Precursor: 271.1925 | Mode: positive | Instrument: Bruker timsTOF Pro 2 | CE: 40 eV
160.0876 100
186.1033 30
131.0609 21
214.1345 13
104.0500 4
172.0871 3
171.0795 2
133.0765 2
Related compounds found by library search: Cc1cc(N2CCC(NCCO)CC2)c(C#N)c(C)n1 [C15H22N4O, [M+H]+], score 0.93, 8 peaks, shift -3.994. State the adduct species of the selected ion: [M+H]+. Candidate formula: C16H22N4. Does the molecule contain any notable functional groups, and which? secondary amine; nitrile; pyridine; piperidine. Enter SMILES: Cc1cc(N2CCC(NC3CC3)CC2)c(C#N)c(C)n1.
